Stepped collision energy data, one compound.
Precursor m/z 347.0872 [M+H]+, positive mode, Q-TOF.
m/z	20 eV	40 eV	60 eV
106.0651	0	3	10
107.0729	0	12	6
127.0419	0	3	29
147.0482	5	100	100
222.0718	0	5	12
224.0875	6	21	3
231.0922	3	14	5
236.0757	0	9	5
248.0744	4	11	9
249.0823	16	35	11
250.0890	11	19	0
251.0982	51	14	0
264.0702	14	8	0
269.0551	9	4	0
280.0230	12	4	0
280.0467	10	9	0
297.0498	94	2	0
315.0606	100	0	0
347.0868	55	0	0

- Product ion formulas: 315.0606 C16H12FN2O2S+, 297.0498 C16H10FN2OS+, 107.0729 C7H9N+
- Which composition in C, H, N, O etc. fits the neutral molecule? C17H15FN2O3S
- Output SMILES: c1(F)ccc(S(=O)(=O)Nc2cccc(COC)c2)c2cccnc12
